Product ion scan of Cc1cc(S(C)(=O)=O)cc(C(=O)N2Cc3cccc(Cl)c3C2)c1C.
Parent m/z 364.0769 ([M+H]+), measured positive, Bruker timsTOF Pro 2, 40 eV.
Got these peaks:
strong (30-100%) | 137.0455 180.0233 211.0427 125.0141 133.0657
medium (5-30%) | 183.0460
